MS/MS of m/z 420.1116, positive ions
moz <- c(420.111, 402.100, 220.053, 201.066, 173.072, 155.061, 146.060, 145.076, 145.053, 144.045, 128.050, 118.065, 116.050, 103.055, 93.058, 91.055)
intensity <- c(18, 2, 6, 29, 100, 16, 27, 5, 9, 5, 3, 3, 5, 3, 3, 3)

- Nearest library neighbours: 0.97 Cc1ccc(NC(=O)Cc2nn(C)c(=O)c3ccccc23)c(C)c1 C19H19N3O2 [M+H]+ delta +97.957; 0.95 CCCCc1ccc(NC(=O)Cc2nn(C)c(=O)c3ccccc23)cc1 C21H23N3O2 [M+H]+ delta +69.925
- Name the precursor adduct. [M+H]+
- Determine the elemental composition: C23H18ClN3O3
- Assigned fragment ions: 220.053 C12H11ClNO+, 201.066 C11H9N2O2+, 173.072 C10H9N2O+, 155.061 C10H7N2+, 145.076 C9H9N2+, 144.045 C9H6NO+, 118.065 C8H8N+, 116.050 C8H6N+
- Present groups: amide, benzene ring, aryl chloride
- Connectivity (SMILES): c1cc(NC(=O)Cc2nn(C)c(=O)c3ccccc23)ccc1Oc1ccccc1Cl
- Which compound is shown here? N-[4-(2-chlorophenoxy)phenyl]-2-(3-methyl-4-oxo-3,4-dihydrophthalazin-1-yl)acetamide
- Instrument: Bruker timsTOF Pro 2
- Which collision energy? stepped 20/40/60 eV
- Collision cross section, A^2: 201.6
